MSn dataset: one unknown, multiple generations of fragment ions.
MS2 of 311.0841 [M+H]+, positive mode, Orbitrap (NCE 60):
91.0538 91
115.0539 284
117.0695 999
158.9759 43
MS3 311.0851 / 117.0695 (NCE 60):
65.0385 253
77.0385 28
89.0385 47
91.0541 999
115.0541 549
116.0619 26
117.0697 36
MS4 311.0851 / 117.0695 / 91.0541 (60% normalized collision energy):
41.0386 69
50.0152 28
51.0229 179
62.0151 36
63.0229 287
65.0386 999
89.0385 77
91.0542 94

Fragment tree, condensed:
C17H15N2O2S+, minus C8H6N2O2S gives C9H9+, minus C2H2 gives C7H7+
FORMULA: C17H14N2O2S
SMILES: c1(NC(=O)C2(c3ccccc3)CC2)cc(-c2ccsc2)no1
NAME: 1-PHENYL-N-[3-(THIOPHEN-3-YL)-1,2-OXAZOL-5-YL]CYCLOPROPANE-1-CARBOXAMIDE
